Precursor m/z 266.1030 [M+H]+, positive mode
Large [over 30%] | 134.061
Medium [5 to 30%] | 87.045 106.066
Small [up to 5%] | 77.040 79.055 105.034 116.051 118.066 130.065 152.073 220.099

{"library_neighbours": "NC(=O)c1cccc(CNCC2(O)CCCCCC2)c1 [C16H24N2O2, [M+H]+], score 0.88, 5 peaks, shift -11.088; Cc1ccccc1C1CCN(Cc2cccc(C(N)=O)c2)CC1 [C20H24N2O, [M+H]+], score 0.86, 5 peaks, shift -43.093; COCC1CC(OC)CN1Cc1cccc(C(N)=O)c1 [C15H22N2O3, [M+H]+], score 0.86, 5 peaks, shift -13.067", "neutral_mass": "265.0950", "formula": "C13H15NO5", "diagnostic_ions": "77.040 = phenyl", "smiles": "O=C(O)Cc1ccccc1NC(=O)C1COCCO1", "name": "2-[2-(1,4-dioxane-2-amido)phenyl]acetic acid", "instrument": "Bruker timsTOF Pro 2", "collision_energy": "stepped 20/40/60 eV"}
